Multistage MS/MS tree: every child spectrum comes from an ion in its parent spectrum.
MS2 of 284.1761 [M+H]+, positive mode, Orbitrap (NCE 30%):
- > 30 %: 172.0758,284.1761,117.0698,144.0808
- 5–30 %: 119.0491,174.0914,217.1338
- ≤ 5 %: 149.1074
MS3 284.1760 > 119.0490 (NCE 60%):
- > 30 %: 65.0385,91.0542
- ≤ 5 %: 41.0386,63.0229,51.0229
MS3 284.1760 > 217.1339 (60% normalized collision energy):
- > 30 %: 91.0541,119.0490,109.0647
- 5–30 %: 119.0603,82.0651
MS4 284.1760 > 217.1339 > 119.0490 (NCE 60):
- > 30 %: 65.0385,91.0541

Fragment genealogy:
C17H22N3O+ -(C4H5N)-> C13H17N2O+
Identify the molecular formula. C17H21N3O
What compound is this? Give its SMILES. Cc1ccc(-c2nc(CN3CC4CNCC4C3)co2)cc1
